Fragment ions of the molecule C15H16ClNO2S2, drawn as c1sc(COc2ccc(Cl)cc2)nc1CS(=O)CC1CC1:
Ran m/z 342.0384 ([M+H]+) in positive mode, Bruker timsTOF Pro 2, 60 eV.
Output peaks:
110.0062 Th / 1000 C5H4NS+
110.9999 Th / 604 C6H4Cl+
70.9957 Th / 479 C3H3S+
112.0222 Th / 282 C5H6NS+
77.0390 Th / 179 C6H5+
113.0162 Th / 125 C6H6Cl+
138.0381 Th / 110
84.0029 Th / 110 C4H4S+
141.0108 Th / 104 C7H6ClO+
174.0379 Th / 73 C10H8NS+
204.0223 Th / 66
102.9676 Th / 61
75.0239 Th / 59 C6H3+
134.0194 Th / 57
139.0059 Th / 57
159.0679 Th / 51
113.0298 Th / 51 C5H7NS+
115.0546 Th / 50
130.0657 Th / 44
CCS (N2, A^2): 247.8
